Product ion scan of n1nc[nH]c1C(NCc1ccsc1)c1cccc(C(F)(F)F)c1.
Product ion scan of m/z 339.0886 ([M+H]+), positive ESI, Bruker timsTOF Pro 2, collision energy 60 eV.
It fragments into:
mz,intensity
97.0109,100
151.0360,44
199.0485,32
206.0531,18
152.0315,12
226.0595,12
157.0639,10
172.0375,9
CCS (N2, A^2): 175.4
